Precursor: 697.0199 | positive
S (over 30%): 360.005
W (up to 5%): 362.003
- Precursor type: [2M+Na]+
- Formula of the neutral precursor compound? C13H11ClF3NO2S
- MS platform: Bruker timsTOF Pro 2
- CE: 20 eV
- Collision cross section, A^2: 228.1
